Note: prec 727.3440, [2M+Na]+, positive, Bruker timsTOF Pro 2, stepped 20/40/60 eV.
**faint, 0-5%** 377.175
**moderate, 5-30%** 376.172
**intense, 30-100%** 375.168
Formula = C21H24N2O3
Fragments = 375.168 C21H24N2NaO3+
